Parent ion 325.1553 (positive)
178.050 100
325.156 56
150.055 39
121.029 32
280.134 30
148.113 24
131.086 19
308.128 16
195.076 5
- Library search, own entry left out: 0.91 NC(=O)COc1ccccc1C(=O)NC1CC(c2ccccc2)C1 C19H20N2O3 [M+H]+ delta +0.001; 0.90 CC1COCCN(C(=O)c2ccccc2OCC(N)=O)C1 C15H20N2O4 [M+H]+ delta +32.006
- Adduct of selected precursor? [M+H]+
- Candidate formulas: C12H20N8OS (-0.2 ppm), C19H20N2O3 (+1.9 ppm), C11H24N4O5S (+4.0 ppm), C13H25ClN2O5 (+8.7 ppm); 42 CHNOPSFCl formulas within 10 ppm
- Molecular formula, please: C19H20N2O3
- Peak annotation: 280.134 C18H18NO2+, 178.050 C9H8NO3+, 150.055 C8H8NO2+, 148.113 C10H14N+, 121.029 C7H5O2+
- SMILES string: NC(=O)COc1ccccc1C(=O)NC1CCc2ccccc2C1
- Instrument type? Bruker timsTOF Pro 2
- Which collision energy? 20 eV
- Collision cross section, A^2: 178.9
